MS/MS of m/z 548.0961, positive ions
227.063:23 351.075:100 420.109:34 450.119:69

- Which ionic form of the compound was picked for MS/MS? [M+H]+
- Formula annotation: C23H20F2N5O5PS
- What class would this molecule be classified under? Benzenoids > Benzene and substituted derivatives > Phenylpropanes
- Structure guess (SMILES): CC(c1nc(-c2ccc(C#N)cc2)cs1)C(Cn1cncn1)(OCOP(=O)(O)O)c1ccc(F)cc1F
- Proper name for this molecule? Fosravuconazole
- MS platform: Orbitrap ID-X
- Energy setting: 20% (normalized)
